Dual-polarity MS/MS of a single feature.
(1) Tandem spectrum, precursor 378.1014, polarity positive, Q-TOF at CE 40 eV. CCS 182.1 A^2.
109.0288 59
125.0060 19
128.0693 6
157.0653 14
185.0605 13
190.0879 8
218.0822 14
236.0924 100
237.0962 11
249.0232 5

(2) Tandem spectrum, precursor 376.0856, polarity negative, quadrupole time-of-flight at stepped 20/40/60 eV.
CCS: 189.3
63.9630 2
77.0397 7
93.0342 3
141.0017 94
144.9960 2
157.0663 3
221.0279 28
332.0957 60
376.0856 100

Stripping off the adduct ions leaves 377.0941 from 378.1014 as [M+H]+; 377.0929 from 376.0856 as [M-H]-.
1. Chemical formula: C18H19NO6S
2. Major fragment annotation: from the [M-H]- precursor, 332.0957 C17H18NO4S-; 221.0279 C11H9O3S-; 141.0017 C6H5O2S-; 77.0397 C6H5-
3. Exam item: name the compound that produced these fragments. 1-{3-[(benzenesulfonyl)methyl]furan-2-carbonyl}piperidine-3-carboxylic acid
4. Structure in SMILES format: O=C(O)C1CCCN(C(=O)c2occc2CS(=O)(=O)c2ccccc2)C1
